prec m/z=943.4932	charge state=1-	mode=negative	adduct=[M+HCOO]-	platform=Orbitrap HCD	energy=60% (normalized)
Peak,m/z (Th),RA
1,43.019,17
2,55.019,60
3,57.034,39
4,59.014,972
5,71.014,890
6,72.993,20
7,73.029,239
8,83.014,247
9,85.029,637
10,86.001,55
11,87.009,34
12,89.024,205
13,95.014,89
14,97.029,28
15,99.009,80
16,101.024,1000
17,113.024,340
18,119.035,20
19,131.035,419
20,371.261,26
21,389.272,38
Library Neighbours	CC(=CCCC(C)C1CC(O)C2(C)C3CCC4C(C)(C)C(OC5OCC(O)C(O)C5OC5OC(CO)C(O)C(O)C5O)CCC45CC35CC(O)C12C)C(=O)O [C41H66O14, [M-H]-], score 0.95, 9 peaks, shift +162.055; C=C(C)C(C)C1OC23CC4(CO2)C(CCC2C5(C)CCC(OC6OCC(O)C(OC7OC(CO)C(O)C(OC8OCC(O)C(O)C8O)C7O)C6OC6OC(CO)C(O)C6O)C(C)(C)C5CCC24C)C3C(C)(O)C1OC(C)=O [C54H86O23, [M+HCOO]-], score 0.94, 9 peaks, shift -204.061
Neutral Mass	898.4926
Formula	C46H74O17
Diagnostic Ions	113.024 = hexuronic-acid or hexose ring fragment, 59.014 = acetate or sugar cross-ring ion
Np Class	Terpenoids / Triterpenoids / Dammarane and Protostane triterpenoids
Smiles	CC(C)=CC1COC23CC4(CO2)C(CCC2C5(C)CCC(OC6OCC(O)C(OC7OC(CO)C(O)C(O)C7O)C6OC6OC(CO)C(O)C6O)C(C)(C)C5CCC24C)C3C1(C)O
Name	Bacopasaponin C
